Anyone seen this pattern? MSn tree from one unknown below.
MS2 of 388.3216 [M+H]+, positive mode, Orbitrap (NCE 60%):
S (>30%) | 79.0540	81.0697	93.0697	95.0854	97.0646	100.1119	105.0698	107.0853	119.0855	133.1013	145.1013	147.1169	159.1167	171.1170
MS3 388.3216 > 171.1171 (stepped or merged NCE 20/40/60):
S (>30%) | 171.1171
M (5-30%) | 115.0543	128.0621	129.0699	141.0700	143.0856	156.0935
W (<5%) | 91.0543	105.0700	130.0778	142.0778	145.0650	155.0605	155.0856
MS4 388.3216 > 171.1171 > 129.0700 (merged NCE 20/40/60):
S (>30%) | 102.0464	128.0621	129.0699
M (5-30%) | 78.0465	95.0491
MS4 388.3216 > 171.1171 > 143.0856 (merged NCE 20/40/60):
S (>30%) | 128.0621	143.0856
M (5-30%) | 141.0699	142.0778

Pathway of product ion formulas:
C25H42NO2+ -(C12H27NO2)-> C13H15+ -(C3H6)-> C10H9+
C25H42NO2+ -(C12H27NO2)-> C13H15+ -(C2H4)-> C11H11+
Molecular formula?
C25H41NO2
Superclass/class:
Steroids and steroid derivatives / Androstane steroids
Q: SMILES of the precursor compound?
C1CC2(C)C(=O)CCC2C2CC=C3CC(OCCN(CC)CC)CCC3(C)C12
